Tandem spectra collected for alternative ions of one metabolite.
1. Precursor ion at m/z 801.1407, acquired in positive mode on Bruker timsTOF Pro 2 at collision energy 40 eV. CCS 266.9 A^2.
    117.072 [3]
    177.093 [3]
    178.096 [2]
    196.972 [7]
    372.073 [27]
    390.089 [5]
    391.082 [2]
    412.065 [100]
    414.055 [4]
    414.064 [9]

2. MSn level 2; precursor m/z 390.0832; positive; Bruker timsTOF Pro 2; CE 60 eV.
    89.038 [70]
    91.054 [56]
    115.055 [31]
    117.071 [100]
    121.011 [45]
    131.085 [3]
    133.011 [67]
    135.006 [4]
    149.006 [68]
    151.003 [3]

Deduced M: 389.0757 from 801.1407 as [2M+Na]+; 389.0759 from 390.0832 as [M+H]+.
- Give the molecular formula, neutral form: C19H19NO4S2
- Key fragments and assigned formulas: from the [M+H]+ precursor, 133.011 C8H5S+; 117.071 C9H9+; 115.055 C9H7+; 91.054 C7H7+; 89.038 C7H5+
- Deduced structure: O=C(O)CCC(Cc1ccccc1)NS(=O)(=O)c1csc2ccccc12
